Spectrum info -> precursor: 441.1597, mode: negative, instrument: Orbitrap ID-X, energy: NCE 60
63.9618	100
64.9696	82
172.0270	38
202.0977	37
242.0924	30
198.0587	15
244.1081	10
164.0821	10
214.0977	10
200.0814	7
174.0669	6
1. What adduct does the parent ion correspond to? [M-H]-
2. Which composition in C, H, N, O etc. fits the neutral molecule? C22H26N4O4S
3. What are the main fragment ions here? 244.1081 C13H14N3O2-, 242.0924 C13H12N3O2-, 214.0977 C12H12N3O-, 202.0977 C11H12N3O-, 198.0587 C9H12NO2S-, 164.0821 C8H10N3O-, 64.9696 HO2S-, 63.9618 O2S-
4. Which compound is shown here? 2-METHYL-N-(3-PHENYLPROPYL)-5-[4-(PYRROLIDINE-1-CARBONYL)-1H-PYRAZOL-5-YL]FURAN-3-SULFONAMIDE
5. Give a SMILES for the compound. Cc1oc(-c2[nH]ncc2C(=O)N2CCCC2)cc1S(=O)(=O)NCCCc1ccccc1
